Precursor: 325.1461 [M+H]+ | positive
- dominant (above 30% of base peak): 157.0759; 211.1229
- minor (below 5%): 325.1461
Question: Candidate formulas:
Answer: C18H17FN4O (+0.6 ppm), C17H24O4S (-2.2 ppm), C10H21FN6O3S (+2.6 ppm); 20 CHNOPSFCl formulas within 5 ppm
Question: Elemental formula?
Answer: C18H17FN4O
Question: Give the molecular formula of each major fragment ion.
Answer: 211.1229 C14H15N2+; 157.0759 C10H9N2+
Question: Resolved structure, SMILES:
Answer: Fc1cnc(OC2CCN(c3ccc4ccccc4n3)CC2)nc1
Question: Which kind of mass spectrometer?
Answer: Orbitrap ID-X
Question: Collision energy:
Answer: NCE 30
